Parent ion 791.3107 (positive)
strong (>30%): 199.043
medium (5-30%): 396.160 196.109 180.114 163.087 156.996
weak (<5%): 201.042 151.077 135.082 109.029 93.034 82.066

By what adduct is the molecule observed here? [2M+H]+. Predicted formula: C18H25N3O5S. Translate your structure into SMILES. O=C1NC(=O)NC1(C)C1CCN(S(=O)(=O)c2ccc(OCCC)cc2)CC1. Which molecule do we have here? 5-methyl-5-[1-(4-propoxybenzenesulfonyl)piperidin-4-yl]imidazolidine-2,4-dione. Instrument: Bruker timsTOF Pro 2. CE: 60 eV. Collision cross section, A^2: 277.8.
